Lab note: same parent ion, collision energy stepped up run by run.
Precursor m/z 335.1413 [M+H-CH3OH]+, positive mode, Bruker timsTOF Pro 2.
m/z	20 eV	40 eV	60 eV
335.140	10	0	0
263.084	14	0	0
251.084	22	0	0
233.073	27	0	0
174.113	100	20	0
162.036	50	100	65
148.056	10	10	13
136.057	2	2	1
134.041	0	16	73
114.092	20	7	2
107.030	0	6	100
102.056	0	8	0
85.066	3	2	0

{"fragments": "263.084 C13H15N2O2S+; 134.041 C5H10O2S+; 114.092 C6H12NO+", "formula": "C18H26N2O4S", "smiles": "CNC(=O)CCNC(=O)C1(S(=O)(=O)c2cc(C)ccc2C)CCCC1"}
